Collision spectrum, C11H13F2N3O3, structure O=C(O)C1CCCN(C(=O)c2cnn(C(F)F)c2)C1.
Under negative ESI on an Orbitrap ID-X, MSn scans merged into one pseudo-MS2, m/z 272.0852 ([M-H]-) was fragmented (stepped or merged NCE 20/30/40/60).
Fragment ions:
30-100%: [50.0032 [C3N-]; 65.9985 [C3NO-]; 120.0202 [C5H2N3O-]; 205.0616 [C10H9N2O3-]; 228.0950 [C10H12F2N3O-]; 272.0849 [C11H12F2N3O3-]]
5-30%: [41.9984 [CNO-]; 49.0079 [C4H-]; 110.0612 [C6H8NO-]; 134.0357 [C6H4N3O-]; 204.0777 [C10H10N3O2-]; 232.0723 [C11H10N3O3-]]
